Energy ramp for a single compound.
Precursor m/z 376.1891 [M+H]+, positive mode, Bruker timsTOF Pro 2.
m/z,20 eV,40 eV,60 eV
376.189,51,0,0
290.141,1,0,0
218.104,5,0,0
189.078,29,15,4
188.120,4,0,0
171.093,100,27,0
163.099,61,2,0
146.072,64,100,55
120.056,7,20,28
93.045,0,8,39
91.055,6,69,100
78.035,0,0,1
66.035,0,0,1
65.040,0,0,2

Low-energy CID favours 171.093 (C11H11N2+), whereas high-energy CID favours 91.055 (C7H7+).
{"fragments": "189.078 C9H9N4O+, 171.093 C11H11N2+, 163.099 C8H11N4+, 146.072 C8H8N3+, 120.056 C6H6N3+, 91.055 C7H7+", "formula": "C20H21N7O", "smiles": "CC(NC(=O)NCc1ccc(Cn2ccnc2)cc1)c1nnc2ccccn12"}
